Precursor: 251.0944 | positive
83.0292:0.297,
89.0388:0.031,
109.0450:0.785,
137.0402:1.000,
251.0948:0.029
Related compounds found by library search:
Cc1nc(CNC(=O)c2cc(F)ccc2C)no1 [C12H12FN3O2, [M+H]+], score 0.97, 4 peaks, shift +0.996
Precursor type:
[M+H]+
Neutral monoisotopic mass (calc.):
250.0866
Elemental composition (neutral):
C11H11FN4O2
Assigned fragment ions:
137.0402 C8H6FO+; 109.0450 C7H6F+; 89.0388 C7H5+
Which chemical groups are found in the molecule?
amide; methoxy; benzene ring; aryl fluoride
2D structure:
COc1nc(NC(=O)c2cc(C)cc(F)c2)n[nH]1
Instrument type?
Bruker timsTOF Pro 2
Collision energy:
20/40/60 eV combined
CCS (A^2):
154.0
